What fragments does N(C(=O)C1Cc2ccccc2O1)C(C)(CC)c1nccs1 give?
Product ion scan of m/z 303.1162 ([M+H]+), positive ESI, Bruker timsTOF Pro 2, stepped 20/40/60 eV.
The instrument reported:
**Abundant (> 30 %)** 140.054
**Less abundant (5–30 %)** 98.007, 125.030, 99.014, 303.117
**Low abundance (≤ 5 %)** 112.022, 124.022
Collision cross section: 167.8
